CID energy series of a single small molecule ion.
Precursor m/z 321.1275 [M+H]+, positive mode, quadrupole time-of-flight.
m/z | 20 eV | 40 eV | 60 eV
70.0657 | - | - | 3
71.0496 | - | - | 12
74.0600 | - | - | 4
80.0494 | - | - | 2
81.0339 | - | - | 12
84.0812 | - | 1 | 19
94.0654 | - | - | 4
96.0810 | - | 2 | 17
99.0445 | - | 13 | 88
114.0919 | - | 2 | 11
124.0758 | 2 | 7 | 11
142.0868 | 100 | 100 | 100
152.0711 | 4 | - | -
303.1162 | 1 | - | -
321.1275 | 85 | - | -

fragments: 142.0868 C7H12NO2+; 124.0758 C7H10NO+; 114.0919 C6H12NO+; 99.0445 C5H7O2+; 96.0810 C6H10N+; 84.0812 C5H10N+; 81.0339 C5H5O+; 71.0496 C4H7O+
formula: C16H20N2O3S
smiles: O=C(O)C1CCCN(CC(=O)N2CCSc3ccccc32)C1
